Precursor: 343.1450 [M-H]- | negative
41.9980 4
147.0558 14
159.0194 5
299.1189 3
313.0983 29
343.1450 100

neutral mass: 344.1525
formula: C22H20N2O2
fragments: 313.0983 C20H13N2O2-, 147.0558 C8H7N2O-, 41.9980 CNO-
diagnostic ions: 41.9980 = cyanate
smiles: CC(=O)N(C)c1ccc(NC(=O)c2ccc(-c3ccccc3)cc2)cc1
instrument: Orbitrap ID-X
collision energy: NCE 20/60 merged
